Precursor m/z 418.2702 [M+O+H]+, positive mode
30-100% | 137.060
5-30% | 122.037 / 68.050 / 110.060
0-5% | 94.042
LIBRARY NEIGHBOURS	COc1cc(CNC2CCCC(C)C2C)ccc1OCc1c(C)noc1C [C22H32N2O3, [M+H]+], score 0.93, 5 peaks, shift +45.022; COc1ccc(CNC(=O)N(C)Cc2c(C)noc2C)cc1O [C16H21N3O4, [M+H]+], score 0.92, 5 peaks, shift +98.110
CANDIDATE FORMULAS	C23H35N3O3 (+0.4 ppm), C13H33F2N9O3 (+1.4 ppm), C20H36FN3O4 (-2.4 ppm); 31 CHNOPSFCl formulas within 10 ppm
FORMULA	C23H35N3O3
FRAGMENTS	137.060 C8H9O2+; 110.060 C6H8NO+; 68.050 C4H6N+
GROUPS	methoxy; secondary amine; benzene ring; piperidine
SMILES	COc1cc(CNC2CC(C)(C)NC(C)(C)C2)ccc1OCc1c(C)noc1C
INSTRUMENT	Bruker timsTOF Pro 2
COLLISION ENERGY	60 eV
CCS	187.6
